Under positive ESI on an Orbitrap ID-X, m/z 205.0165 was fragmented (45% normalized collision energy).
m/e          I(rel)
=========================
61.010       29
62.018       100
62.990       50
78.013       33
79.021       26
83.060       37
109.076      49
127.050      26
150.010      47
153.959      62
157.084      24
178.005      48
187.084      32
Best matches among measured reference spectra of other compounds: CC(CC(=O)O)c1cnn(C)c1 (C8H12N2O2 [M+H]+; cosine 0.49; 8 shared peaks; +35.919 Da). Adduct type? [M+H-H2O]+. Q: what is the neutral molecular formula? C10H7ClN2O2. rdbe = 8. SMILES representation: O=C(O)c1cn[nH]c1-c1cccc(Cl)c1.
